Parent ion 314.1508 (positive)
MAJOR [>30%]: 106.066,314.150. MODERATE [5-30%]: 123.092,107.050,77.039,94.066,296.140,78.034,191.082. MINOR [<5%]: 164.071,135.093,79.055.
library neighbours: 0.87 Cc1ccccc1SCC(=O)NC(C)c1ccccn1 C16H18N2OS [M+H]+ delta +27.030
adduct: [M+H]+
neutral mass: 313.1426
candidate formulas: C17H19N3O3 (+2.8 ppm), C8H24N7O2PS (-4.7 ppm), C12H20ClN7O (+5.5 ppm); 34 CHNOPSFCl formulas within 10 ppm
formula: C17H19N3O3
groups: amide, benzene ring, pyridine
smiles: c1(OCC(=O)NCC(=O)NCCc2ccccn2)ccccc1
instrument: Bruker timsTOF Pro 2
collision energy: stepped 20/40/60 eV
ccs: 172.0
